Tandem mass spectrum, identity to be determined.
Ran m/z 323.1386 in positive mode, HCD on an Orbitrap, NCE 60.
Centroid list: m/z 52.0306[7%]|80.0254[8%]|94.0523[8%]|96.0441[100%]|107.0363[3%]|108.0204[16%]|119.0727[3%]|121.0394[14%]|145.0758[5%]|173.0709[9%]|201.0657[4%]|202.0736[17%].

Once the [M+H]+ adduct is accounted for, M = 323.1386 - 1.0073 = 322.1313 Da.
Only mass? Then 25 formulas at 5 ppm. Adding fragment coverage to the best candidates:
C19H18N2O3 -1.3 ppm, 100%
C13H19N6O2P +1.9 ppm, 100%
C12H15FN8O2 +3.5 ppm, 100%
Parsimony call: C19H18N2O3 (-1.3 ppm, RDBE 12) beats C13H19N6O2P, which covers the fragments equally but needs more heteroatom kinds.
Peak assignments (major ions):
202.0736 C11H10N2O2+, loss of C8H9O
173.0709 C10H9N2O+, loss of C9H10O2
121.0394 C6H5N2O+, loss of C13H14O2
108.0204 C6H4O2+, loss of C13H15N2O
96.0441 C5H6NO+, loss of C14H13NO2
Top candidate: 5-[(2,5-dimethylphenoxy)methyl]-N-(4-pyridinyl)-2-furamide, C19H18N2O3, SMILES Cc1ccc(C)c(OCc2ccc(C(=O)Nc3ccncc3)o2)c1
